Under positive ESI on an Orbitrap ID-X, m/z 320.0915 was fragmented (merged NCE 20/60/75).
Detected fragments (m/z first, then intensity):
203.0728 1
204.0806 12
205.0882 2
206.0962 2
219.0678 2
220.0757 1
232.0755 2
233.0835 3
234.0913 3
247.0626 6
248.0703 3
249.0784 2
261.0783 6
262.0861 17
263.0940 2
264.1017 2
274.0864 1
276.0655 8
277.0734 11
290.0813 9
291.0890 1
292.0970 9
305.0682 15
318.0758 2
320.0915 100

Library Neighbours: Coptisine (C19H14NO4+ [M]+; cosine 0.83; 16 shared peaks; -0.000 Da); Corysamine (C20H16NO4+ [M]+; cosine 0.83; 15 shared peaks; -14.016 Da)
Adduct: [M]+
Formula: C19H14NO4+
Fragments: 305.0682 C18H11NO4+, 292.0970 C18H14NO3+, 290.0813 C18H12NO3+, 277.0734 C17H11NO3+, 276.0655 C17H10NO3+, 262.0861 C17H12NO2+, 247.0626 C16H9NO2+, 204.0806 C15H10N+
Neutral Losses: CO (carbon monoxide) to 292.0970; CH2O (formaldehyde) to 290.0813
Groups: benzene ring; pyridine
Smiles: c1c2c(cc3c1OCO3)-c1cc3cc4c(cc3c[n+]1CC2)OCO4
Name: Pseudocoptisine
Reported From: Thalictrum przewalskii
